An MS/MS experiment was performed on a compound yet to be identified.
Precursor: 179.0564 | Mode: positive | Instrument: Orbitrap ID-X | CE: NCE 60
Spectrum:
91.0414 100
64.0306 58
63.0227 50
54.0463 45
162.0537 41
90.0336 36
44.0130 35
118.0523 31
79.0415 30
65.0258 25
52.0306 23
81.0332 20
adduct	[M+H]+
precursor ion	C7H7N4O2+
fragments	162.0537 C7H6N4O+
formula	C7H6N4O2
rdbe	7
smiles	Nc1n[n+]([O-])c2ccccc2[n+]1[O-]
name	Tirapazamine
